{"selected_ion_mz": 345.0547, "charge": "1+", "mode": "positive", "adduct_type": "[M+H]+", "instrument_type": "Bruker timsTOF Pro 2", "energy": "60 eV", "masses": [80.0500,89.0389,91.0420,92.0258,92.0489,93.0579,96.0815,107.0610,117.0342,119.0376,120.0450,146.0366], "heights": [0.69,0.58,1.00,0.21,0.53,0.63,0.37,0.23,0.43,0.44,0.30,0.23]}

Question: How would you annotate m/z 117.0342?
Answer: C8H5O+
Question: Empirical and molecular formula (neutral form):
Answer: C16H12N2O5S
Question: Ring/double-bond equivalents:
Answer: 12
Question: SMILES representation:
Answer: NC(=O)c1cccc(NS(=O)(=O)c2ccc3oc(=O)ccc3c2)c1
